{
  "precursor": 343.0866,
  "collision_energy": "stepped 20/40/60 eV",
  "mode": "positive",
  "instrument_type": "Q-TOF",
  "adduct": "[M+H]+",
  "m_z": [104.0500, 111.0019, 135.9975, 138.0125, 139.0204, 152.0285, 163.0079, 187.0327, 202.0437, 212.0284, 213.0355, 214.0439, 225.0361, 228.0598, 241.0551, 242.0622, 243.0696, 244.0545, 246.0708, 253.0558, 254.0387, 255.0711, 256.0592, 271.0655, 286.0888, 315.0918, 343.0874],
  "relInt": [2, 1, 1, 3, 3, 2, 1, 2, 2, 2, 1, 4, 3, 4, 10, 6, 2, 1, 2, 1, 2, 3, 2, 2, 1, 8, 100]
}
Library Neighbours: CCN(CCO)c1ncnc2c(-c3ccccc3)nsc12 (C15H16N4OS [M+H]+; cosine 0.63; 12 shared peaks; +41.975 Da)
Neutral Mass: 342.0787
Formula: C16H14N4O3S
Precursor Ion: C16H15N4O3S+
Neutral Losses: CO (carbon monoxide) to 315.0918
Smiles: O=C(O)C1CN(c2ncnc3c(-c4ccccc4)nsc23)CCO1
